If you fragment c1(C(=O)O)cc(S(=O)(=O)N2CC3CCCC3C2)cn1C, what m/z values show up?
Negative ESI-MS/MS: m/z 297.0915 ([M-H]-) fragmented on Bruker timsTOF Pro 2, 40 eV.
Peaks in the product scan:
strong (>30%): 141.997 143.004 253.101 144.012
medium (5-30%): 174.059 78.034 80.050 124.994 94.030 63.962
weak (<5%): 159.023 79.042
Ion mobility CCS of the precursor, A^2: 172.4
